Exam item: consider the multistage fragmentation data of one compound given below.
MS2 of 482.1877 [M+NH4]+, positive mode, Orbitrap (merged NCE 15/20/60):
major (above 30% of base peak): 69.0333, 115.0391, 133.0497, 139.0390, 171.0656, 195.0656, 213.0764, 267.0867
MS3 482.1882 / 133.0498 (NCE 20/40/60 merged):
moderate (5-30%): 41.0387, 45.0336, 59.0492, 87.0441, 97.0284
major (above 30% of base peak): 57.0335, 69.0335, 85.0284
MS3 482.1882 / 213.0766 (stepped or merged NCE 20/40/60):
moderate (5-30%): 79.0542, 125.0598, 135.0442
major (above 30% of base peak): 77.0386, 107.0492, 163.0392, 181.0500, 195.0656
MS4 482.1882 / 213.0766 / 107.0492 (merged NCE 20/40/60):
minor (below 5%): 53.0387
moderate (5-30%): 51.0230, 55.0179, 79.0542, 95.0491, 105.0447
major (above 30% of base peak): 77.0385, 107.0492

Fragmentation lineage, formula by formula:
C19H32NO13+, minus C14H23NO9 gives C5H9O4+
C19H32NO13+, minus C9H19NO8 gives C10H13O5+, minus C3H6O4 gives C7H7O+
Q: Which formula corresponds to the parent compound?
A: C19H28O13
Q: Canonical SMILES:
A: COc1cc(OC2OC(COC3OCC(O)(CO)C3O)C(O)C(O)C2O)cc(OC)c1O
